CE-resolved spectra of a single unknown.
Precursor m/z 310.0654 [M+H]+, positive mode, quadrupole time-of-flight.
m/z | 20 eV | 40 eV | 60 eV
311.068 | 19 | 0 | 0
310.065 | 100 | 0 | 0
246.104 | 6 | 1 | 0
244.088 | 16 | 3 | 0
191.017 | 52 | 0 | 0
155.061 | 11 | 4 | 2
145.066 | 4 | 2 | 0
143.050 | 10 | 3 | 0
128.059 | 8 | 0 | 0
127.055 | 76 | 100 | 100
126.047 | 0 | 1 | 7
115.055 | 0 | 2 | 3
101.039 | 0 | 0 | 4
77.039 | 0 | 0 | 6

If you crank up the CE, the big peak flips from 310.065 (C16H12N3O2S+) to 127.055 (C10H7+).
1. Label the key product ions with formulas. 191.017 C10H7O2S+; 127.055 C10H7+
2. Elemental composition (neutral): C16H11N3O2S
3. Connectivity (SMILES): N#Cc1cccnc1NS(=O)(=O)c1cccc2ccccc12
